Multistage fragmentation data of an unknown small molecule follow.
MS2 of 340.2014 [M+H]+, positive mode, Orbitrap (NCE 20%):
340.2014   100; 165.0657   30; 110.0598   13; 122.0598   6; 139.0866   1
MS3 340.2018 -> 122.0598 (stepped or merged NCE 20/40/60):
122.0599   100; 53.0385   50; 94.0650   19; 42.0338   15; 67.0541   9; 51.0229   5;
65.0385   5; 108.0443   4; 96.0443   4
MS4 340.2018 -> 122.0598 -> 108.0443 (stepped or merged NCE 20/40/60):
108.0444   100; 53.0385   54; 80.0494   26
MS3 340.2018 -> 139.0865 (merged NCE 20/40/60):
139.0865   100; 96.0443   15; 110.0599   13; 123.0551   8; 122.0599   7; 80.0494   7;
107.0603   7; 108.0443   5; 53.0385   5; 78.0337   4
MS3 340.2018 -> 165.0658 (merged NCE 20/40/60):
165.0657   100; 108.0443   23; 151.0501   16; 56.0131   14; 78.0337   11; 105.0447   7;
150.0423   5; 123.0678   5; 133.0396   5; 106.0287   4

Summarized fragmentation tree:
C20H26N3O2+ -(C13H18N2O)-> C7H8NO+ -(CH2)-> C6H6NO+
C20H26N3O2+ -(C13H15NO)-> C7H11N2O+
C20H26N3O2+ -(C12H17N)-> C8H9N2O2+
{"formula": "C20H25N3O2", "smiles": "COc1ccc(CNC(=O)NC2CCC(c3ccccc3)CC2)cn1"}
